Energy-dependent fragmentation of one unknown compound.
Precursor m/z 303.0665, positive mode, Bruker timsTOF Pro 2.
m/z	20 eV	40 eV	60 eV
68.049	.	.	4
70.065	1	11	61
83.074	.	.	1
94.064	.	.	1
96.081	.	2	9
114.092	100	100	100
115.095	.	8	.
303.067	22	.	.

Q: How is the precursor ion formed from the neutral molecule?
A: [M+H]+
Q: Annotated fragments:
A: 114.092 C6H12NO+; 70.065 C4H8N+
Q: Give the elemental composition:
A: C13H16Cl2N2O2
Q: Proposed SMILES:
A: c1(NC(=O)C2CCCN2CCO)cc(Cl)cc(Cl)c1
